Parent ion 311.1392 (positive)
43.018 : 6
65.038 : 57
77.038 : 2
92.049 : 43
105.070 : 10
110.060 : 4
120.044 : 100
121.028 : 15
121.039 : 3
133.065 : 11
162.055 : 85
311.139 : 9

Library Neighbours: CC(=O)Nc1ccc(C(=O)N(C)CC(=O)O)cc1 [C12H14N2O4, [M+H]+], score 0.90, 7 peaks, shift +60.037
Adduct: [M+H]+
Candidate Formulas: C18H18N2O3 (+0.6 ppm), C11H18N8OS (-1.6 ppm), C13H21F3N2OS (-2.4 ppm), C12H19N6O2P (+3.9 ppm); 21 CHNOPSFCl formulas within 5 ppm
Formula: C18H18N2O3
Precursor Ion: C18H19N2O3+
Diagnostic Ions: 77.038 = phenyl
Groups: amide; benzene ring
Smiles: CC(=O)Nc1ccc(C(=O)NCC2COc3ccccc32)cc1
Instrument: Orbitrap ID-X, MSn scans merged into one pseudo-MS2
Collision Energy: NCE 20/30/40/60 merged
